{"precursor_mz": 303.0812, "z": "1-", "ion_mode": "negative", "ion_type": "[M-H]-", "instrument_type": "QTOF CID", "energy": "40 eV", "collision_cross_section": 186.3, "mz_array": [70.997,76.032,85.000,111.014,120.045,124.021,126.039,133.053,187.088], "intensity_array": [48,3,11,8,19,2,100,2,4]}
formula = C15H16N2O3S
precursor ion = C15H15N2O3S-
fragments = 126.039 C6H8NS-, 120.045 C7H6NO-, 111.014 C5H5NS-, 85.000 C3H3NS-
smiles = Cc1csc(C(C)CNC(=O)c2ccc(C(=O)O)cc2)n1
name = 4-{[2-(4-methyl-1,3-thiazol-2-yl)propyl]carbamoyl}benzoic acid
